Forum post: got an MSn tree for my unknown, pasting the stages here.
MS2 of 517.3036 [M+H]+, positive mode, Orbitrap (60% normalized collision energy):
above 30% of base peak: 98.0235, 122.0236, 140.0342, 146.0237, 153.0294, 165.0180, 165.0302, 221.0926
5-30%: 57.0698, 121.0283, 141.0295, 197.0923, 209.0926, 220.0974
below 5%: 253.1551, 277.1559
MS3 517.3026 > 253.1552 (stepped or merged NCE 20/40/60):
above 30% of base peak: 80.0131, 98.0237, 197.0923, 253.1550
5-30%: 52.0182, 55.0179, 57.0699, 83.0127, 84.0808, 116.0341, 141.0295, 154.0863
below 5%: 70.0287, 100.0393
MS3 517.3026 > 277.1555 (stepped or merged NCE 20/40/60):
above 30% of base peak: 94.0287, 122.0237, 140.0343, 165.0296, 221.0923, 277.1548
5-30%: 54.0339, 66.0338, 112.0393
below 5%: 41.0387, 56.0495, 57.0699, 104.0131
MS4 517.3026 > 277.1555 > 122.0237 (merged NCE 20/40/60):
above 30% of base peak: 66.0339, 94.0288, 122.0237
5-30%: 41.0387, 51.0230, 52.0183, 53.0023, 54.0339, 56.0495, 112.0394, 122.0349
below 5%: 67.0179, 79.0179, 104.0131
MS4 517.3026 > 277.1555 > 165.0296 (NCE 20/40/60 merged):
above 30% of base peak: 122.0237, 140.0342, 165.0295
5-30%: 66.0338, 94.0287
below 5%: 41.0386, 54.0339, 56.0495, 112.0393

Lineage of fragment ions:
C27H41N4O6+ -(C14H20N2O3)-> C13H21N2O3+
C27H41N4O6+ -(C12H20N2O3)-> C15H21N2O3+ -(C9H17NO)-> C6H4NO2+
- Best-fit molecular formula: C27H40N4O6
- Assigned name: DiBAC4(3)
- Which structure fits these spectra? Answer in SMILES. C(=CC=C1C(=O)N(CCCC)C(=O)N(CCCC)C1=O)C1C(=O)N(CCCC)C(=O)N(CCCC)C1=O
